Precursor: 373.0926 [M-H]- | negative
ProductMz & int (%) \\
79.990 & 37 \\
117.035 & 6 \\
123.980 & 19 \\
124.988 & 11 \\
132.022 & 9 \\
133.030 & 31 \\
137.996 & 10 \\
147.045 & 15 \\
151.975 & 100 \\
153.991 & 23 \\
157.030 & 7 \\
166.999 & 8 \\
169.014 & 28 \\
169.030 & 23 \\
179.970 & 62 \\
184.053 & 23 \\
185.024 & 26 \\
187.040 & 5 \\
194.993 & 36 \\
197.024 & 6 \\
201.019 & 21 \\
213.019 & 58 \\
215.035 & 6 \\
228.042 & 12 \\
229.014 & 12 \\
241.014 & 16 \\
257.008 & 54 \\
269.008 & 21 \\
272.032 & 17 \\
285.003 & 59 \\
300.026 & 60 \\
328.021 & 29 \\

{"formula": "C19H18O8", "fragments": "215.035 C12H7O4-, 213.019 C12H5O4-, 201.019 C11H5O4-, 197.024 C12H5O3-, 185.024 C11H5O3-", "rdbe": "11", "class": "O-methylated flavonoids", "np_class": "Shikimates and Phenylpropanoids; Flavonoids; Flavones", "smiles": "c1(OC)c(OC)c(O)c2c(=O)cc(-c3c(O)cccc3OC)oc2c1OC", "name": "Skullcapflavone II", "main_genus": "Scutellaria", "instrument": "Orbitrap ID-X", "collision_energy": "60% (normalized)"}
